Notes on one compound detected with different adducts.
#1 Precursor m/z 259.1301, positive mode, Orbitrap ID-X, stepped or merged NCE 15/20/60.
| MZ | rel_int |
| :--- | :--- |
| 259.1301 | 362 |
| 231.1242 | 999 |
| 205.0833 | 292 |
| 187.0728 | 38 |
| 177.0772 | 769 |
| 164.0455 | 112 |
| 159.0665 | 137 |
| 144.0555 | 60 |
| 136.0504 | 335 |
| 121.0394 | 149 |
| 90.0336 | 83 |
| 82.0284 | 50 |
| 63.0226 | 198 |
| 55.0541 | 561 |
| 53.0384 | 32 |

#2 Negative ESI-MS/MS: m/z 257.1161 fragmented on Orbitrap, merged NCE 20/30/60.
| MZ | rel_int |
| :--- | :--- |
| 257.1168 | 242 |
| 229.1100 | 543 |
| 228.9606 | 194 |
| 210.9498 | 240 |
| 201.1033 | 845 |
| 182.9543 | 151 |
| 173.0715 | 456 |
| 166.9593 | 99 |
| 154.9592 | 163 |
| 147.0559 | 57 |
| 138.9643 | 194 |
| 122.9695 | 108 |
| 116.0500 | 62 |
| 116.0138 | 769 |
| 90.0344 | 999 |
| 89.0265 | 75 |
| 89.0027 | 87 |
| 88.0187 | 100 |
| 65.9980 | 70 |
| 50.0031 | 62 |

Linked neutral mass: 258.1228 from 259.1301 as [M+H]+, 258.1234 from 257.1161 as [M-H]-
{"formula": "C12H14N6O", "fragments": "from the [M+H]+ precursor, 205.0833 C8H9N6O+; 90.0336 C6H4N+; 82.0284 C4H4NO+; 63.0226 C5H3+; 55.0541 C4H7+", "smiles": "c1cc(C(=O)N(C)C2CCC2)ncc1-c1nn[nH]n1"}
